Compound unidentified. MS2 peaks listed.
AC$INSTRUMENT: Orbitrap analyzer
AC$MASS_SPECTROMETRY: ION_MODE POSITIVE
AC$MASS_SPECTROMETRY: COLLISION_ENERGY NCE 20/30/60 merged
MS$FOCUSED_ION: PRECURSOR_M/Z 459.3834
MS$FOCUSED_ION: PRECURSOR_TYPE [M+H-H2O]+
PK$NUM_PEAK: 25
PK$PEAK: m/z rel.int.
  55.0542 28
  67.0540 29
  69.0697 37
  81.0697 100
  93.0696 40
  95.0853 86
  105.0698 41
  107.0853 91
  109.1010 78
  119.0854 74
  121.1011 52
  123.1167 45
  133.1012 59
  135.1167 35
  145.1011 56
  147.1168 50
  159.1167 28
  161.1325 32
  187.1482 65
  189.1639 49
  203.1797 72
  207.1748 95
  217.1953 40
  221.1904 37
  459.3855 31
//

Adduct [M+H-H2O]+ -> M = 459.3834 + 17.0033 = 476.3867 Da
Even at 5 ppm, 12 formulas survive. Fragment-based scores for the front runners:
C30H52O4 +0.3 ppm, 100%
C23H52N6O2S -1.2 ppm, 57%
C28H49FN4O -4.9 ppm, 90%
Result: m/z 207.1748 explained (C14H23O+, C30H52O4); not explained (C28H49FN4O).
Formula C30H52O4 matches the most product ion signal (+0.3 ppm, 5 rings plus double bonds).
Annotated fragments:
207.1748 C14H23O+, loss of C16H28O2
109.1010 C8H13+, loss of C22H38O3
107.0853 C8H11+, loss of C22H40O3
95.0853 C7H11+, loss of C23H40O3
81.0697 C6H9+, loss of C24H42O3
Solution: Protopanaxatriol (C30H52O4), SMILES CC(O)(CCC=C(C)C)C1CCC2(C)C1C(O)CC1C3(C)CCC(O)C(C)(C)C3C(O)CC12C.
From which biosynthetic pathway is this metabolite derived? Terpenoids; Triterpenoids
Source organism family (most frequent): Araliaceae
